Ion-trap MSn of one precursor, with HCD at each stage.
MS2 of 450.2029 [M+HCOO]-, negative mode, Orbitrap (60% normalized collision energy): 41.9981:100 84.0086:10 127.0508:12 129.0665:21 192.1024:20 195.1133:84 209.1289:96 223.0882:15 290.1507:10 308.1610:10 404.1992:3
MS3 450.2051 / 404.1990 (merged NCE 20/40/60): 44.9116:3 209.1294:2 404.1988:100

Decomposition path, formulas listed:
C22H29FN3O6-, minus CH2O2 gives C21H27FN3O4-
1. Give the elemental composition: C21H28FN3O4
2. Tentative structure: CC1CC(C)CC2(C1)NC(=O)N(CC(=O)NC(C)C(O)c1ccc(F)cc1)C2=O
